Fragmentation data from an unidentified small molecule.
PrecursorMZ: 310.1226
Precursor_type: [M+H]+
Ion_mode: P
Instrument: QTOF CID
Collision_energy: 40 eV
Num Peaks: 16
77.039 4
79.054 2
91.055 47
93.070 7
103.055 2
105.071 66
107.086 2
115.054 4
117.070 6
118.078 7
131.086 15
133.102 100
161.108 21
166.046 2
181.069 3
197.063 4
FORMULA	C14H19N3O3S
SMILES	CCc1nonc1NS(=O)(=O)c1ccc(C(C)(C)C)cc1
